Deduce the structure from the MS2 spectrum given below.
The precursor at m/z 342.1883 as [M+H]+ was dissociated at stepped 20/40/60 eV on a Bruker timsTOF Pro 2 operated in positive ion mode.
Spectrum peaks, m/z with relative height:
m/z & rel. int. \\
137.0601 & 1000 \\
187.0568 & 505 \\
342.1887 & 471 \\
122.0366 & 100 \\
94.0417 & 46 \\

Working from [M+H]+: M = 342.1883 - 1.0073 = 341.1810 Da.
Mass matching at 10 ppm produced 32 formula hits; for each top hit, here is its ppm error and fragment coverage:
C13H23N7O4 -0.4 ppm, 100%
C18H25F2NO3 +2.3 ppm, 100%
C14H24FN7S +3.6 ppm, 100%
Both C18H25F2NO3 and C13H23N7O4 account for the product ions equally. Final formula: C18H25F2NO3 (+2.3 ppm, RDBE 6).
Reading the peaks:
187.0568 C9H9F2O2+, loss of C9H17NO
137.0601 C8H9O2+, loss of C10H17F2NO
122.0366 C7H6O2+, loss of C11H20F2NO
94.0417 C6H6O+, loss of C12H20F2NO2
Taken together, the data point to COc1cc(CN2CCOC3(CCCCC3)C2)ccc1OC(F)F (C18H25F2NO3).
